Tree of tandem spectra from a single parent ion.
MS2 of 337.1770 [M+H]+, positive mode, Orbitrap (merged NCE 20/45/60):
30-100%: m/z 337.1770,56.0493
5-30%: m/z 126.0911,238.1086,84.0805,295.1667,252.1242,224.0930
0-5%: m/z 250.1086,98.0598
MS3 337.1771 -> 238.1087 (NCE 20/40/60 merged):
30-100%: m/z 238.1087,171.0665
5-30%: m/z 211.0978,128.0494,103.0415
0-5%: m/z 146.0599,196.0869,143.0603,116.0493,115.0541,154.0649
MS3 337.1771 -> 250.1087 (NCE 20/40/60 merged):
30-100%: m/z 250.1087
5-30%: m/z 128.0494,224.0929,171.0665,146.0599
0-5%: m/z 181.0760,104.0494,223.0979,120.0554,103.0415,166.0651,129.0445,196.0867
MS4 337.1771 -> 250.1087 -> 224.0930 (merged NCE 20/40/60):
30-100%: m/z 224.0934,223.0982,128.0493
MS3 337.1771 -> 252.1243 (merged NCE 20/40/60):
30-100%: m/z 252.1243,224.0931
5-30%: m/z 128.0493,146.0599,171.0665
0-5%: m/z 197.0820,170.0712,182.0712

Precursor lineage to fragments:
C18H21N6O+ -(C5H9NO)-> C13H12N5+
C18H21N6O+ -(C4H9NO)-> C14H12N5+ -(C2H2)-> C12H10N5+
C18H21N6O+ -(C4H7NO)-> C14H14N5+
1. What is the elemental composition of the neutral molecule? C18H20N6O
2. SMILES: CC(=O)N1CCCN(c2cc(-c3ccccc3)nc3ncnn23)CC1
